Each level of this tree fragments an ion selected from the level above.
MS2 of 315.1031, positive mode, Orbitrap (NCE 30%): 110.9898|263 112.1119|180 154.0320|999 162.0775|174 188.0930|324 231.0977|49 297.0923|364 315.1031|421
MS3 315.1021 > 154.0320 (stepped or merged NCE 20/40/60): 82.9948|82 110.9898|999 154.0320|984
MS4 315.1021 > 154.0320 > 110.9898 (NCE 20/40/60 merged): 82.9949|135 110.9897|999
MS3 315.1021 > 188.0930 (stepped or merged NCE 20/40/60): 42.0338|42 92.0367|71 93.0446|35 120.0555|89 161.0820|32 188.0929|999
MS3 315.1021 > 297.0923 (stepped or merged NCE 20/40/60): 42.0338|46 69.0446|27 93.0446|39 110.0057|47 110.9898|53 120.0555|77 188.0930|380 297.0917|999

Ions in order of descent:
C15H21Cl2N2O+ -(H2O)-> C15H19Cl2N2+
Adduct: [M+H]+
Formula: C15H20Cl2N2O
Smiles: CCN1CCCC1CNC(=O)Cc1c(Cl)cccc1Cl
